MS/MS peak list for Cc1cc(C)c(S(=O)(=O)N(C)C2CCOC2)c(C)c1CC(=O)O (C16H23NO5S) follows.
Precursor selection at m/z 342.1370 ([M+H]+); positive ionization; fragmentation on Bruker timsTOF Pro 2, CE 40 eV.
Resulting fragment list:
177.0914: I = 504; 159.0811: I = 753; 149.0967: I = 766; 135.0810: I = 512; 133.1017: I = 121; 131.0859: I = 999; 121.1020: I = 599; 119.0862: I = 80; 116.0625: I = 88; 107.0858: I = 304; 105.0706: I = 261; 93.0702: I = 106; 91.0548: I = 230; 84.0812: I = 87
Ion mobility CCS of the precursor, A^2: 170.2
